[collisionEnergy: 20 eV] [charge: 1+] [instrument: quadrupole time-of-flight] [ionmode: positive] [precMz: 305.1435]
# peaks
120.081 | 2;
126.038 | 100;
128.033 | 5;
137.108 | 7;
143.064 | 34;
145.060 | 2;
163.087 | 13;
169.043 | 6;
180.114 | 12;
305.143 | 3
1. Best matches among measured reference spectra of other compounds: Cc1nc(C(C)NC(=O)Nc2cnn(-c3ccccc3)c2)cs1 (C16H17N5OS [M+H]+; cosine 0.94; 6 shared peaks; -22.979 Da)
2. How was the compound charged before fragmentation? [M+H]+
3. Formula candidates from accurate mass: C16H26Cl2O (+0.5 ppm), C15H26ClO2P (+1.1 ppm), C15H20N4OS (+1.5 ppm), C14H24O5S (+5.8 ppm), C12H24N4OS2 (-9.6 ppm); 31 CHNOPSFCl formulas within 10 ppm
4. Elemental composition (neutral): C15H20N4OS
5. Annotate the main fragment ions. 180.114 C9H14N3O+, 163.087 C9H11N2O+, 143.064 C6H11N2S+, 137.108 C8H13N2+, 126.038 C6H8NS+
6. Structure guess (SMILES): CC(C)(NC(=O)NC(CC)c1ccncc1)c1nccs1
